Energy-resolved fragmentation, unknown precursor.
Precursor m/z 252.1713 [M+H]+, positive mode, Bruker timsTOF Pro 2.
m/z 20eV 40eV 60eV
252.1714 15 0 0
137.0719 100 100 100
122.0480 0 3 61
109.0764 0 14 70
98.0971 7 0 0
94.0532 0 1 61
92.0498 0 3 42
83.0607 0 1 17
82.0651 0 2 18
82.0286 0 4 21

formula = C13H21N3O2
name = [1-(3-ethyl-1-methyl-1H-pyrazole-4-carbonyl)piperidin-2-yl]methanol
smiles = CCc1nn(C)cc1C(=O)N1CCCCC1CO
